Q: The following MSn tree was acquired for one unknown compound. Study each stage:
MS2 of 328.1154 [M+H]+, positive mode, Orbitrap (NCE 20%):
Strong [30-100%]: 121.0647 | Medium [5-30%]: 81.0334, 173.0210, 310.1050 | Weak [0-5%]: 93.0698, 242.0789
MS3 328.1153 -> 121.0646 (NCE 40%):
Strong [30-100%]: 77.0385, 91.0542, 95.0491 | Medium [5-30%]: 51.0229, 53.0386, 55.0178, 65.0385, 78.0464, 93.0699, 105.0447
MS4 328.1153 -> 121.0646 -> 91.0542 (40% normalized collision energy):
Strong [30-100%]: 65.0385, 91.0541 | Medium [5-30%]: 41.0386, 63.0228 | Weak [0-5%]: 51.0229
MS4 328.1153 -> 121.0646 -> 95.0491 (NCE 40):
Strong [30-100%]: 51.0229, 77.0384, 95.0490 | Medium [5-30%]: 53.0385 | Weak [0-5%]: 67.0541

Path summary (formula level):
C16H17F3NO3+ -(C8H8F3NO2)-> C8H9O+ -(CH2O)-> C7H7+
C16H17F3NO3+ -(C8H8F3NO2)-> C8H9O+ -(C2H2)-> C6H7O+
- So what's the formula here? C16H16F3NO3
- Deduced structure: CC(O)(CNC(=O)c1ccccc1C(F)(F)F)Cc1ccco1
